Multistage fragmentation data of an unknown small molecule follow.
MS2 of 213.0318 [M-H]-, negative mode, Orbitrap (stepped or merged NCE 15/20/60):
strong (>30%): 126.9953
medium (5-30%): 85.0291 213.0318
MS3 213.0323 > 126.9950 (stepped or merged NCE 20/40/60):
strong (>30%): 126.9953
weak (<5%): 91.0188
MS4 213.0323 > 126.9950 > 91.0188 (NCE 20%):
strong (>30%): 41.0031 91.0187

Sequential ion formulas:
C10H10ClO3- -(C4H6O2)-> C6H4ClO- -(ClH)-> C6H3O-
1. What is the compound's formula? C10H11ClO3
2. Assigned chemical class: Phenoxyacetic acid derivatives
3. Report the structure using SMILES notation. CC(C)(Oc1ccc(Cl)cc1)C(=O)O
4. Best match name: clofibric acid
